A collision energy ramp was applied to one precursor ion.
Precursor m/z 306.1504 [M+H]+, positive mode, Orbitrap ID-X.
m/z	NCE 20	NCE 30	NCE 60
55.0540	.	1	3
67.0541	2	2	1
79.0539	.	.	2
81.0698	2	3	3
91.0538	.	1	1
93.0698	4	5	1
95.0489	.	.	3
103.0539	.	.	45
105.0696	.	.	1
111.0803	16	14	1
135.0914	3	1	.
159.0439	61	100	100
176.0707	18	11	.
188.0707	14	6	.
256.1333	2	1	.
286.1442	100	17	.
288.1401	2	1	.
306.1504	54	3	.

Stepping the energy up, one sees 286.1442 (C17H20NO3+) lose its lead to 159.0439 (C10H7O2+).
Annotate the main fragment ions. 286.1442 C17H20NO3+; 188.0707 C11H10NO2+; 176.0707 C10H10NO2+; 159.0439 C10H7O2+; 111.0803 C7H11O+; 103.0539 C8H7+. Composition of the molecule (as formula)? C17H20FNO3. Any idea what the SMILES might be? Cc1cccc2oc(C(=O)NCC3(CF)CCOCC3)cc12.
